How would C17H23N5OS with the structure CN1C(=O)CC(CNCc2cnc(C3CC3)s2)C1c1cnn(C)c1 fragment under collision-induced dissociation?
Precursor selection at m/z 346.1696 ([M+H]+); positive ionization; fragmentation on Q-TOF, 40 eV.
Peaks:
**LOW ABUNDANCE [0-5%]** 93.0579 [C6H7N+]; 126.0377 [C6H8NS+]; 167.0643 [C8H11N2S+]; 178.0977 [C9H12N3O+]
**LESS ABUNDANT [5-30%]** 94.0656 [C6H8N+]; 104.0499 [C7H6N+]; 105.0578 [C7H7N+]; 111.0267; 123.0142 [C6H5NS+]
**ABUNDANT [30-100%]** 138.0377 [C7H8NS+]
